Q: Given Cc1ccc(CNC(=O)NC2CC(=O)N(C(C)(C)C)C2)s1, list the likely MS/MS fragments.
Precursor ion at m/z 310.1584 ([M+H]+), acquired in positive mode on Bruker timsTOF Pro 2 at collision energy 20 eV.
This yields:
strong (>30%): 111.027 [C6H7S+] 156.077 [C6H10N3O2+]
medium (5-30%): 127.051 [C5H7N2O2+] 254.097 [C11H16N3O2S+] 140.108 [C8H14NO+] 171.059 [C7H11N2OS+] 183.113 [C9H15N2O2+] 84.045 [C4H6NO+] 101.071 [C4H9N2O+] 144.077 [C5H10N3O2+] 200.140 [C9H18N3O2+]
weak (<5%): 139.051 [C6H7N2O2+] 157.134 [C8H17N2O+] 212.140 [C10H18N3O2+] 310.159 [C15H24N3O2S+] 113.071 [C5H9N2O+]
Collision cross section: 175.8
